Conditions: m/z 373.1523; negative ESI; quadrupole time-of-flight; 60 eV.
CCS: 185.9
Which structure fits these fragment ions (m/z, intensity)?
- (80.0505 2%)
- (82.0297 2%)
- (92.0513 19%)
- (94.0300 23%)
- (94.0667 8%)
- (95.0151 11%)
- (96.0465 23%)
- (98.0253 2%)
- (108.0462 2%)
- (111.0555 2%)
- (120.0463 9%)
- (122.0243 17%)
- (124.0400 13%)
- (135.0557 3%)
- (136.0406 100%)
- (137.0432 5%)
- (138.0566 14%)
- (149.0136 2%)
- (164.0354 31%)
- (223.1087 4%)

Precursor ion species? [M-H]-. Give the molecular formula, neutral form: C18H22N4O5. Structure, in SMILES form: Cc1cc(O)cc(=O)n1CC(=O)N1CCOC(C)C1c1nc(C2CC2)no1.
